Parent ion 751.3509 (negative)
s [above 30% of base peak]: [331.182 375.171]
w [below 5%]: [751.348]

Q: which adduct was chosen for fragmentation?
[2M-H]-
Empirical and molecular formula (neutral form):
C23H24N2O3
Precursor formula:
C46H47N4O6-
Annotated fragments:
375.171 C23H23N2O3-; 331.182 C22H23N2O-
Propose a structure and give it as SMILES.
Cc1cccc2c(CC(=O)N3CCC(C(=O)O)(c4ccccc4)CC3)c[nH]c12
Instrument:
Bruker timsTOF Pro 2
Energy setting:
20/40/60 eV combined
CCS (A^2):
270.9
